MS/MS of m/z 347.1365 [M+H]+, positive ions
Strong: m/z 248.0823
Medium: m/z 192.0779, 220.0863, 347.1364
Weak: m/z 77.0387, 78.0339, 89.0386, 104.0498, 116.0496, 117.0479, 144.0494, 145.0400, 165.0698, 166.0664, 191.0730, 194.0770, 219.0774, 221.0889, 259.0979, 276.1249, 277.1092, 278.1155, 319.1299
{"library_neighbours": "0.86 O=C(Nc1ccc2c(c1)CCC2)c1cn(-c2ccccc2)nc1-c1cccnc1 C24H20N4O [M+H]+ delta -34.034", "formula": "C17H14N8O", "groups": "amide, benzene ring, pyridine, pyrazole", "smiles": "O=C(NCc1nnn[nH]1)c1cn(-c2ccccc2)nc1-c1cccnc1", "instrument": "Bruker timsTOF Pro 2", "collision_energy": "20/40/60 eV combined", "ccs": "188.2"}
